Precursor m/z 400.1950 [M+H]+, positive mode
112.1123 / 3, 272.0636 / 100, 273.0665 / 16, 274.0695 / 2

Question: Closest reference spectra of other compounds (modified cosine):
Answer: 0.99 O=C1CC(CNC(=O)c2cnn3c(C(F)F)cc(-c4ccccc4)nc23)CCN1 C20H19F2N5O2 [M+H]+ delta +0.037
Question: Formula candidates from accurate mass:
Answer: C18H24F3N5O2 (-1.2 ppm), C21H23F2N5O (+1.6 ppm), C21H26FN5S (-3.9 ppm), C20H27F2NO5 (+5.0 ppm), C21H28F3NOS (+8.4 ppm); 78 CHNOPSFCl formulas within 10 ppm
Question: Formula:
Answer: C21H23F2N5O
Question: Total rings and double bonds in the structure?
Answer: 12
Question: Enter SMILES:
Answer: C(F)(F)c1cc(-c2ccccc2)nc2c(C(=O)NCCC3CCNCC3)cnn12
Question: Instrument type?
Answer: Bruker timsTOF Pro 2
Question: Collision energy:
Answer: 40 eV
Question: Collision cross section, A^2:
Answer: 200.0
